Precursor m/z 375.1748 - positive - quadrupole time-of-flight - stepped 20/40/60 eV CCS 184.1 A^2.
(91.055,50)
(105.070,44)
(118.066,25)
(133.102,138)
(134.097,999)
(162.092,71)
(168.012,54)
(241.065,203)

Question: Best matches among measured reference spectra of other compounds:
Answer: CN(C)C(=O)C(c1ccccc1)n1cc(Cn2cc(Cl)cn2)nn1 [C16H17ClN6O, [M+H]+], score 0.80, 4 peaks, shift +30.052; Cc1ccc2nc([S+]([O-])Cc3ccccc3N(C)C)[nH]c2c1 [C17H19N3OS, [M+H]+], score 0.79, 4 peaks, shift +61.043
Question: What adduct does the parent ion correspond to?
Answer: [M+H]+
Question: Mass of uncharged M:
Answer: 374.1664
Question: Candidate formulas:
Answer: C28H22O (+1.2 ppm), C20H26N2O3S (+3.0 ppm), C14H28F2N2O5S (-3.1 ppm), C14H27N6O2PS (+5.7 ppm), C13H27FN2O9 (-6.8 ppm); 90 CHNOPSFCl formulas within 10 ppm
Question: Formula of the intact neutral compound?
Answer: C20H26N2O3S
Question: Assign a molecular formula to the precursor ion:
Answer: C20H27N2O3S+
Question: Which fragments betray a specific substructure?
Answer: 91.055 = benzyl/tropylium
Question: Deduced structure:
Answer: Cc1cc(C)c(C)c(S(=O)(=O)NC(C(=O)N(C)C)c2ccccc2)c1C
Question: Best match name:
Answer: N,N-dimethyl-2-phenyl-2-(2,3,5,6-tetramethylbenzenesulfonamido)acetamide
